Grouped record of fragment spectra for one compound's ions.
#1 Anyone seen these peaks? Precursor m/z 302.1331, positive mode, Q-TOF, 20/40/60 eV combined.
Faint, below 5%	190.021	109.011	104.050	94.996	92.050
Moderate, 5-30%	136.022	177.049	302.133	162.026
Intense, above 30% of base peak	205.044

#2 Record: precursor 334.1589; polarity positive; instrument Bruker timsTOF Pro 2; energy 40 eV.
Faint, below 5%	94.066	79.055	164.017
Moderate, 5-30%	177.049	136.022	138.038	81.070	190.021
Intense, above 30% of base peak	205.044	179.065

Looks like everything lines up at 333.1520 from 302.1331 as [M+H-CH3OH]+; 333.1516 from 334.1589 as [M+H]+ neutral.
Question: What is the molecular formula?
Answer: C17H23N3O2S
Question: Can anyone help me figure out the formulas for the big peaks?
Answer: from the [M+H-CH3OH]+ precursor, 205.044 C10H9N2OS+; 190.021 C9H6N2OS+; 177.049 C9H9N2S+; 162.026 C8H6N2S+; 104.050 C7H6N+
Question: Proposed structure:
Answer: s1cc(-c2cc(C(=O)NCC(C)(OC)C3CC3)n(C)c2)nc1C
Question: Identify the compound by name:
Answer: N-(2-cyclopropyl-2-methoxypropyl)-1-methyl-4-(2-methyl-1,3-thiazol-4-yl)-1H-pyrrole-2-carboxamide
